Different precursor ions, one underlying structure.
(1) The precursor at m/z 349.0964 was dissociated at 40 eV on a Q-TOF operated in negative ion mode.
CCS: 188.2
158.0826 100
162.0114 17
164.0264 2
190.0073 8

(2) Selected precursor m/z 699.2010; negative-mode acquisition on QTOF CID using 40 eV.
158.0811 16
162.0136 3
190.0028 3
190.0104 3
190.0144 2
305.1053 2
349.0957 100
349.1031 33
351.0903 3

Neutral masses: 350.1037 from 349.0964 as [M-H]-; 350.1041 from 699.2010 as [2M-H]-.
1. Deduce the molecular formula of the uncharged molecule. C17H19ClN2O4
2. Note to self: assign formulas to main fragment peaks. from the [M-H]- precursor, 190.0073 C10H5ClNO-, 162.0114 C9H5ClN-, 158.0826 C7H12NO3-
3. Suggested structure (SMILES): O=C(Cc1c[nH]c2ccc(Cl)cc12)NC(C(=O)O)C1CCCOC1
